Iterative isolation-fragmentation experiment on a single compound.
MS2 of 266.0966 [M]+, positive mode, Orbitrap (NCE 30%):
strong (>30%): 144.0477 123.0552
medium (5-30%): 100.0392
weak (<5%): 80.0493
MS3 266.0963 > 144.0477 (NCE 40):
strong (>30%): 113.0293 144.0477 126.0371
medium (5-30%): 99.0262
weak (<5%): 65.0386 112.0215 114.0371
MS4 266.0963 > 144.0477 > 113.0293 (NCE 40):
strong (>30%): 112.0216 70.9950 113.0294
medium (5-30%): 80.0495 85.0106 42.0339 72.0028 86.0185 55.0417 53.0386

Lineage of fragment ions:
C12H16N3O2S+ -(C6H6N2O)-> C6H10NOS+ -(CH3O)-> C5H7NS+
1. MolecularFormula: C12H16N3O2S+
2. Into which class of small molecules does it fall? Pyrimidines and pyrimidine derivatives
3. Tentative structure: Cc1ncc(C[n+]2csc(CCO)c2C)c(=O)[nH]1
4. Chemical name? Oxythiamine
